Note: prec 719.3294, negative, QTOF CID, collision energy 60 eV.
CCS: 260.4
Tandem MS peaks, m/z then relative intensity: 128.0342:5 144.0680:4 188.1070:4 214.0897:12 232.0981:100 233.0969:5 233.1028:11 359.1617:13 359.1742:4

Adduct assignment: [2M-H]-. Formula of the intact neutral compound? C19H24N2O5. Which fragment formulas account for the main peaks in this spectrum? 359.1617 C19H23N2O5-, 188.1070 C12H14NO-, 144.0680 C6H10NO3-, 128.0342 C5H6NO3-. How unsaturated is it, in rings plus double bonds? 9. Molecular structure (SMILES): O=C(O)CC1CN(C(=O)C2CC(=O)N(CCc3ccccc3)C2)CCO1.
